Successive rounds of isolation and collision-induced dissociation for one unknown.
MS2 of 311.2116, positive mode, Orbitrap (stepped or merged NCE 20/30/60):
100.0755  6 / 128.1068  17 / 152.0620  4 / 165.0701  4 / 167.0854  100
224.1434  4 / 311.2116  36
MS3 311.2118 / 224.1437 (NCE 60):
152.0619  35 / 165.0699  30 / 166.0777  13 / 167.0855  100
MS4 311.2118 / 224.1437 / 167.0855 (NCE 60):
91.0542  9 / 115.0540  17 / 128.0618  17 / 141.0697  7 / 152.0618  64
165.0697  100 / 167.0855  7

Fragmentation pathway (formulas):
C20H27N2O+, minus C4H9NO gives C16H18N+, minus C3H7N gives C13H11+
- Give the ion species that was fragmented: [M+H]+
- Which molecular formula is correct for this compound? C20H26N2O
- Connectivity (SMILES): c1ccc(-c2ccc(CNCCCN3CCOCC3)cc2)cc1
